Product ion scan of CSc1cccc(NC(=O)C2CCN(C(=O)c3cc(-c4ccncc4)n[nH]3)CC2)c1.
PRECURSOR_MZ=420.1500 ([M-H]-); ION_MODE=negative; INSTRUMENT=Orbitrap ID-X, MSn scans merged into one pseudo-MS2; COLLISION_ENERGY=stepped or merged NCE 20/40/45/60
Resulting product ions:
above 30% of base peak	123.015 [C6H5NS-], 144.057 [C8H6N3-], 281.104 [C15H13N4O2-], 420.149 [C22H22N5O2S-]
5-30%	96.004, 138.038 [C7H8NS-], 187.062 [C9H7N4O-], 239.094 [C13H11N4O-]
